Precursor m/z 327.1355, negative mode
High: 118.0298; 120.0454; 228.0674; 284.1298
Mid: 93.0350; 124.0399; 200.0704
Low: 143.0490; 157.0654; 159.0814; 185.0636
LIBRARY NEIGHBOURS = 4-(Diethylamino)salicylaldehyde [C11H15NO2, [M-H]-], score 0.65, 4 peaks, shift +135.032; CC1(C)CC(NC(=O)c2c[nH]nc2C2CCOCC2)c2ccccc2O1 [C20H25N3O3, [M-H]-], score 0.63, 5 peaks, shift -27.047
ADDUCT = [M-H]-
NEUTRAL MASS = 328.1423
CANDIDATE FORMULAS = C11H26ClN4O3P (-1.0 ppm), C18H20N2O4 (+1.4 ppm), C13H29ClN2OS2 (+5.5 ppm); 49 CHNOPSFCl formulas within 10 ppm
FORMULA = C18H20N2O4
SMILES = CC1(C)CC(NC(=O)c2ccoc2CC(N)=O)c2ccccc2O1
INSTRUMENT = Bruker timsTOF Pro 2
COLLISION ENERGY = 20/40/60 eV combined
CCS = 182.5
